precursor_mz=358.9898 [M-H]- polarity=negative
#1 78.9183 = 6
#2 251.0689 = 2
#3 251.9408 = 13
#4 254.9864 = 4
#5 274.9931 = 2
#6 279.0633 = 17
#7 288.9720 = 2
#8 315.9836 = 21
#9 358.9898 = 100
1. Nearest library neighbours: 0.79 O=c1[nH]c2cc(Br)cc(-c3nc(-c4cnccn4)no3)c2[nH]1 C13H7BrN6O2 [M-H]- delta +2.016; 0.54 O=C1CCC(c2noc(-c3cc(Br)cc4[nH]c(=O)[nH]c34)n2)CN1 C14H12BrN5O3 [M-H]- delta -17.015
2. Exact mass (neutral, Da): 359.9970
3. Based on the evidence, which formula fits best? C13H9BrN6O2
4. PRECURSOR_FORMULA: C13H8BrN6O2-
5. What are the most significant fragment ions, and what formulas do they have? 279.0633 C13H7N6O2-, 78.9183 Br-
6. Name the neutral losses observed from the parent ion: BrH (hydrogen bromide) to 279.0633
7. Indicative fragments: 78.9183 = bromide
8. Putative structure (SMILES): c1c(Br)cc(-c2nc(-c3cnn(C)c3)no2)c2[nH]c(=O)[nH]c12
9. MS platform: Orbitrap ID-X
10. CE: 20% (normalized)
